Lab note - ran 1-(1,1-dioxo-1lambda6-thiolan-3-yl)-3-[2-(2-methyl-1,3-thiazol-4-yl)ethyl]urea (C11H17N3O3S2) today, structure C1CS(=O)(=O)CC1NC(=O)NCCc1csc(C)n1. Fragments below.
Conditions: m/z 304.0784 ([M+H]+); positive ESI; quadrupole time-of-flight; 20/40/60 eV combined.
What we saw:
mz,rel_int
85.0115,15
114.0379,8
126.0380,53
143.0644,8
169.0440,100
304.0791,6
Collision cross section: 168.9
